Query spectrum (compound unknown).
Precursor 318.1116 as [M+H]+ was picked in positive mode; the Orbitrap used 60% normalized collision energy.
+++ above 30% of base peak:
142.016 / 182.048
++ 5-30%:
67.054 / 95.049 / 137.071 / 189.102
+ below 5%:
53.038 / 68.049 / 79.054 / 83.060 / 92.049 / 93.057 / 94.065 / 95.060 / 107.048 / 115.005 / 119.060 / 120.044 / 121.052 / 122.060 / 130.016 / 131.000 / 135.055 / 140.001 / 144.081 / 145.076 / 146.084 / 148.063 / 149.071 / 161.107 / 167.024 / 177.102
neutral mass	317.1043
precursor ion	C15H17ClN5O+
fragments	189.102 C11H13N2O+; 182.048 C8H9ClN3+; 149.071 C8H9N2O+; 142.016 C5H5ClN3+; 137.071 C7H9N2O+
formula	C15H16ClN5O
rdbe	10
groups	aniline nitrogen, pyrimidine, aryl chloride
smiles	O=c1ccc(C2CC2)nn1CC1CN(c2ncc(Cl)cn2)C1
